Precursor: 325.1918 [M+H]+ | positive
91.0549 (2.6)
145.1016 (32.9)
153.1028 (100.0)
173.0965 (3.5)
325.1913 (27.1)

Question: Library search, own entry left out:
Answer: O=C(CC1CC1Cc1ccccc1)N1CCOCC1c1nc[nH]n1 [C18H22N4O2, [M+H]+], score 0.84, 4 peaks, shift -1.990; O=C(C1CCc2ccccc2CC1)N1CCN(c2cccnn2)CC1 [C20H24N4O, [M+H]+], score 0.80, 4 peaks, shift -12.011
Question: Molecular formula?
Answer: C20H24N2O2
Question: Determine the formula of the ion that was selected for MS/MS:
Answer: C20H25N2O2+
Question: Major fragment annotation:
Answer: 173.0965 C12H13O+; 153.1028 C8H13N2O+; 145.1016 C11H13+
Question: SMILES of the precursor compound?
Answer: O=C(C1CCCC1c1ccccc1)N1CCC(c2ncco2)CC1
Question: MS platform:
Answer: Bruker timsTOF Pro 2
Question: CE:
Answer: 20 eV
Question: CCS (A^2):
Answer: 176.4
